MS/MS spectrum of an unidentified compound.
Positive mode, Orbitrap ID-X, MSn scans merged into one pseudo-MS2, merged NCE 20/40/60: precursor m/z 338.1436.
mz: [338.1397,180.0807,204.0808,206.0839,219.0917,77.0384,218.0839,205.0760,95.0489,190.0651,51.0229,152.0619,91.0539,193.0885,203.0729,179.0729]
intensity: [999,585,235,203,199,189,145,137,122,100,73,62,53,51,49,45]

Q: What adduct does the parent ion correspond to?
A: [M+H]+
Q: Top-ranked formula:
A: C18H19N5S
Q: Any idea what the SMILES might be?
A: c1cnc2nc(C3CCN(c4nnc(C5CC5)s4)CC3)ccc2c1
Q: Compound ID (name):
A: 2-[1-(5-cyclopropyl-1,3,4-thiadiazol-2-yl)piperidin-4-yl]-1,8-naphthyridine
